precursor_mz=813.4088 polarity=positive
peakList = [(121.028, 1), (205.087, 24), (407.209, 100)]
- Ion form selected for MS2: [2M+H]+
- Molecule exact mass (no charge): 406.2005
- Which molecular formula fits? C23H26N4O3
- Library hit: 1-{4-[(oxolan-2-yl)methoxy]benzoyl}-4-{[1,2,4]triazolo[4,3-a]pyridin-3-yl}piperidine
- Identify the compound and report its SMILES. C1(c2nnc3ccccn23)CCN(C(=O)c2ccc(OCC3CCCO3)cc2)CC1
- Instrument: Bruker timsTOF Pro 2
- Collision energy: 40 eV
- Collision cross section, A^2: 289.3
